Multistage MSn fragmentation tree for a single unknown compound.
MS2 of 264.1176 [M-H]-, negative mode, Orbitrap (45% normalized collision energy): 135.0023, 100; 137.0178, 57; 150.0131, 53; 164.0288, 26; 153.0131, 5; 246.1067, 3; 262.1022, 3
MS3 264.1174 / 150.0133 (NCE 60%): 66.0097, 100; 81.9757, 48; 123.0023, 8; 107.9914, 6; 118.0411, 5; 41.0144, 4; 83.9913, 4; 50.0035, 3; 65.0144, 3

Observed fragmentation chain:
C13H18N3OS-, minus C7H14O gives C6H4N3S-
1. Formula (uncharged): C13H19N3OS
2. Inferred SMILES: CC(C)(C)CC(O)CNc1ncnc2ccsc12
